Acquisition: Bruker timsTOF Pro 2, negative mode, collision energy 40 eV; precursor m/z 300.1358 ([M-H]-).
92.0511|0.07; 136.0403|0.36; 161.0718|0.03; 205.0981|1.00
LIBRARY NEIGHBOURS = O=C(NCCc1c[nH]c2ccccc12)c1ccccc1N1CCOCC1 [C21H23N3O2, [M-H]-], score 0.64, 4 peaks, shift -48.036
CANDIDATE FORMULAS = C9H19N9OS (-0.8 ppm), C16H19N3O3 (+1.4 ppm), C12H23F3NO2P (+4.1 ppm), C11H25F2N3S2 (-9.0 ppm); 31 CHNOPSFCl formulas within 10 ppm
FORMULA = C16H19N3O3
GROUPS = amide, nitrile, benzene ring, morpholine
SMILES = N#CCCCC(=O)Nc1cccc(C(=O)N2CCOCC2)c1
